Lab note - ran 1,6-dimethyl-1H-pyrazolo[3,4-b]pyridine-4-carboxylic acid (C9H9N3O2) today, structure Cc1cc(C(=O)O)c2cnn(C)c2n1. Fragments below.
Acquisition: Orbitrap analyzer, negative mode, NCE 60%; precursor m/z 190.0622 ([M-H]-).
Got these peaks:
116.0250 999 C6H2N3-
146.0718 536 C8H8N3-
131.0485 504 C7H5N3-
96.0450 320
104.0376 319
65.0141 144
134.0354 136 C6H4N3O-
120.0200 110
119.0606 73
78.0346 61
110.0609 59
89.0141 53
